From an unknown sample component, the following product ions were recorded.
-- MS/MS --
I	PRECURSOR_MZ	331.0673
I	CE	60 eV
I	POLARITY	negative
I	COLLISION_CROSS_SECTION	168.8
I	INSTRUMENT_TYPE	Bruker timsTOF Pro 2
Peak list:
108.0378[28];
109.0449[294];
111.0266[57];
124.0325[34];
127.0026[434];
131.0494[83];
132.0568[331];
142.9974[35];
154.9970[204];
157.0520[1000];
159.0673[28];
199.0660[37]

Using [M-H]-, the arithmetic 331.0673 + 1.0073 gives 332.0746 Da for M.
Formula: C15H13FN4O2S, +0.8 ppm, RDBE 11 (one of 87 candidates at 10 ppm).
Proposed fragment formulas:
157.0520 C8H5N4-, loss of C7H7FO2S
154.9970 C7H4FOS-, loss of C8H8N4O
142.9974 C6H4FOS-, loss of C9H8N4O
127.0026 C6H4FS-, loss of C9H8N4O2
111.0266 C6H7S-, loss of C9H5FN4O2
Cleaved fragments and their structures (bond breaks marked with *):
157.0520 *Nc1cccnc1-n1cccn1
Best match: Cc1cc(F)ccc1S(=O)(=O)Nc1cccnc1-n1cccn1 [C15H13FN4O2S]
